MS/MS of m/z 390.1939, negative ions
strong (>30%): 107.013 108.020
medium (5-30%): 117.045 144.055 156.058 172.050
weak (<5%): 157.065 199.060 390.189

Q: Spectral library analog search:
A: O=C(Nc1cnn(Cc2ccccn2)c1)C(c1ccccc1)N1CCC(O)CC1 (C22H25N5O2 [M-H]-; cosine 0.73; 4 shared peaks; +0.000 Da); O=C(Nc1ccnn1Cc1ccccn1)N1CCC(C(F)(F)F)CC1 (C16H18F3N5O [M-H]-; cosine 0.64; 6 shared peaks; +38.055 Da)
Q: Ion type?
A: [M-H]-
Q: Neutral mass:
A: 391.2008
Q: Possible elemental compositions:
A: C22H25N5O2 (+0.9 ppm), C22H33NOS2 (+2.1 ppm), C13H32F2N5O2PS (+7.5 ppm); 64 CHNOPSFCl formulas within 10 ppm
Q: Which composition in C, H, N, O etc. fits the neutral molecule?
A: C22H25N5O2
Q: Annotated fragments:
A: 156.058 C9H6N3-; 117.045 C7H5N2-; 108.020 C4H2N3O-
Q: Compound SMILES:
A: O=C(Nc1cnn(Cc2ccncc2)c1)C(c1ccccc1)N1CCC(O)CC1
Q: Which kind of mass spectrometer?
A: Bruker timsTOF Pro 2
Q: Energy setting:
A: 40 eV
Q: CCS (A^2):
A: 206.4
